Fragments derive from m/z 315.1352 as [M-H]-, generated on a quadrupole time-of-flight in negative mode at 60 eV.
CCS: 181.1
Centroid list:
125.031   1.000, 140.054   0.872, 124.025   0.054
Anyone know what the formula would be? C15H22F2N2OS
Annotated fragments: 140.054 C7H10NS-, 125.031 C6H7NS-
Name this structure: N-[(4-tert-butyl-1,3-thiazol-2-yl)methyl]-4,4-difluorocyclohexane-1-carboxamide
Structure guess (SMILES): c1(CNC(=O)C2CCC(F)(F)CC2)nc(C(C)(C)C)cs1
